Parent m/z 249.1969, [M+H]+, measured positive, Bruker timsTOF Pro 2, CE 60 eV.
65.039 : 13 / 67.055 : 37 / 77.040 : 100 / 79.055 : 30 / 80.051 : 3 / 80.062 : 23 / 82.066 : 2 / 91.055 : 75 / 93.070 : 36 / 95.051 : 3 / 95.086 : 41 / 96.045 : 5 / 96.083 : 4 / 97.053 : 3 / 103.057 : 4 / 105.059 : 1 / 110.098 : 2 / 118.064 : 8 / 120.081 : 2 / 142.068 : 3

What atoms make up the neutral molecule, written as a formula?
C15H24N2O
Which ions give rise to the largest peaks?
95.086 C7H11+; 91.055 C7H7+; 77.040 C6H5+
Predicted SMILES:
NC1CC2CC(C(=O)NC3CCC=CCC3)CC12
